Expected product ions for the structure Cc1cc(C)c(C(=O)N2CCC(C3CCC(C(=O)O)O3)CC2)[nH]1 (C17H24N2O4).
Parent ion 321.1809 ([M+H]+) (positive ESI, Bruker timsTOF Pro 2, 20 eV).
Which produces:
200.1286:100 (C10H18NO3+); 321.1818:29 (C17H25N2O4+); 122.0605:7 (C7H8NO+); 226.1079:7 (C11H16NO4+); 154.1232:2 (C9H16NO+)
